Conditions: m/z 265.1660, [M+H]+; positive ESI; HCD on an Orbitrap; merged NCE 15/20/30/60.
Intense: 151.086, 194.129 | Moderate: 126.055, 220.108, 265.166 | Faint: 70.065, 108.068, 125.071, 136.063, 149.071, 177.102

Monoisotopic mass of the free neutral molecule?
264.1586
Which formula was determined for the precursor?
C13H21N4O2+
Fragment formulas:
220.108 C11H14N3O2+, 194.129 C10H16N3O+, 151.086 C8H11N2O+
What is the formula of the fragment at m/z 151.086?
C8H11N2O+
Observed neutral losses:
C2H7N (dimethylamine or ethylamine) to 220.108
Anyone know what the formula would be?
C13H20N4O2
Rings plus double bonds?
6
Groups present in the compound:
methoxy; aniline nitrogen; urea; pyridine; piperazine
Structure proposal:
CCNC(=O)N1CCN(c2cc(OC)ccn2)CC1
